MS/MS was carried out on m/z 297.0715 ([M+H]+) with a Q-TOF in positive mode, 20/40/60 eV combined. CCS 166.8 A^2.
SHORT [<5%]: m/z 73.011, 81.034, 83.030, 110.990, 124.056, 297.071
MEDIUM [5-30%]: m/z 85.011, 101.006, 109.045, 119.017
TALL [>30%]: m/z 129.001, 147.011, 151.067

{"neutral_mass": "296.0631", "precursor_ion": "C13H14FN2O3S+", "fragments": "151.067 C8H8FN2+; 119.017 C4H7O2S+; 109.045 C7H6F+", "diagnostic_ions": "109.045 = fluorobenzyl", "formula": "C13H13FN2O3S", "rdbe": "8", "smiles": "Cc1cc(-c2noc(C3CCS(=O)(=O)C3)n2)ccc1F"}
